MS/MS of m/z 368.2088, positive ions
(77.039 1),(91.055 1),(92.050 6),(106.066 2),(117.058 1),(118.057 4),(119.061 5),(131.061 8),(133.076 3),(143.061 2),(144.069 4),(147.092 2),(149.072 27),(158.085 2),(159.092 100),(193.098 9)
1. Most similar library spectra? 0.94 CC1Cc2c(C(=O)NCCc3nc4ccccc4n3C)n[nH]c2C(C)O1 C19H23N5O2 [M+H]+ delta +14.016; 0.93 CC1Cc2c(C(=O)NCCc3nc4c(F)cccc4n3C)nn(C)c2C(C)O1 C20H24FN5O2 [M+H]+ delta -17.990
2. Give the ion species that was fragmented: [M+H]+
3. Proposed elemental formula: C20H25N5O2
4. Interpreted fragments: 193.098 C10H13N2O2+; 159.092 C10H11N2+; 149.072 C8H9N2O+; 144.069 C9H8N2+; 131.061 C8H7N2+; 119.061 C7H7N2+; 92.050 C6H6N+
5. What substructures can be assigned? amide, benzene ring, imidazole, pyrazole
6. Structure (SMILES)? CC1Cc2c(C(=O)NCCc3nc4ccccc4n3C)nn(C)c2C(C)O1
7. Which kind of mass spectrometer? Bruker timsTOF Pro 2
8. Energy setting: 60 eV
9. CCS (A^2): 195.2
